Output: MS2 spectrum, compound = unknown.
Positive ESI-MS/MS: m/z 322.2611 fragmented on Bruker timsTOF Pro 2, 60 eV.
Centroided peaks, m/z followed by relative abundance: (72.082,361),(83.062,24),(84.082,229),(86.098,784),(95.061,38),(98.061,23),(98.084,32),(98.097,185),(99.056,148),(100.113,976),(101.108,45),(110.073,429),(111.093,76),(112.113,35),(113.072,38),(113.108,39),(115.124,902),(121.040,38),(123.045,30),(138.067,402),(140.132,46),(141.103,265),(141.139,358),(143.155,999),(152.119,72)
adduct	[M+H]+
formula	C17H31N5O
name	N-[3,5-dimethyl-1-(propan-2-yl)-1H-pyrazol-4-yl]-4-propyl-1,4-diazepane-1-carboxamide
smiles	O=C(Nc1c(C)nn(C(C)C)c1C)N1CCCN(CCC)CC1
